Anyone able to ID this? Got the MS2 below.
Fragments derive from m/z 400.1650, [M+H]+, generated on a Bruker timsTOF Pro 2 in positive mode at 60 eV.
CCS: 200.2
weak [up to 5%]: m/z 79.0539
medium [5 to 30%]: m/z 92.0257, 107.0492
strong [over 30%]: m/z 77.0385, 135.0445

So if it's [M+H]+, the molecule itself is 400.1650 - 1.0073 = 399.1577 Da.
How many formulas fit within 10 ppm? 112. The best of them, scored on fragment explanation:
C12H21F4N9S +0.1 ppm, 100%
C16H25N5O5S +0.2 ppm, 100%
C14H19F2N9O3 -0.4 ppm, 100%
C19H22ClN7O +0.7 ppm, 100%
C24H21N3O3 -1.4 ppm, 100%
Tie-break: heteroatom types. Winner C24H21N3O3 (-1.4 ppm, RDBE 16); runner-up C12H21F4N9S needs more element kinds.
The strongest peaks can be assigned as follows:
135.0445 C8H7O2+, loss of C16H15N3O; methylenedioxybenzyl or methoxybenzoyl
107.0492 C7H7O+, loss of C17H15N3O2
79.0539 C6H7+, loss of C18H15N3O3
77.0385 C6H5+, loss of C18H17N3O3; phenyl
Explained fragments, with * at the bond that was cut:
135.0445 *C(=O)c1cccc(OC)c1
107.0492 *c1cccc(OC)c1
79.0539 *c1cccc(*)c1
77.0385 *c1cccc(*)c1
Compound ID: N-[2-(3-hydroxy-6-methylquinoxalin-2-yl)-4-methylphenyl]-3-methoxybenzamide; molecular formula C24H21N3O3; SMILES COc1cccc(C(=O)Nc2ccc(C)cc2-c2nc3ccc(C)cc3nc2O)c1
